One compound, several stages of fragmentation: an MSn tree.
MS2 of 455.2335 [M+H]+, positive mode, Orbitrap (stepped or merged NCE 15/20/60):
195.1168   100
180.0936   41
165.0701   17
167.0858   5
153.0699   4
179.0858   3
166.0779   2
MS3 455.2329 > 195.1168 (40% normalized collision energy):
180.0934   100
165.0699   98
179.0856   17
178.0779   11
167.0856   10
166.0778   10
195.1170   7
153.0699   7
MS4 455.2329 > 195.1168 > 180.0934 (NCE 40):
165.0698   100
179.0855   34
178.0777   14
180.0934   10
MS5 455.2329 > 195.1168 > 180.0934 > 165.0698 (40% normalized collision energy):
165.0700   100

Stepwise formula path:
C29H31N2O3+ -(C14H16N2O3)-> C15H15+ -(CH3)-> C14H12+ -(CH3)-> C13H9+
What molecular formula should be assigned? C29H30N2O3
Structure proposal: Cc1ccc(C(NC(=O)Cc2ccc(OCc3c(C)noc3C)cc2)c2ccccc2)c(C)c1
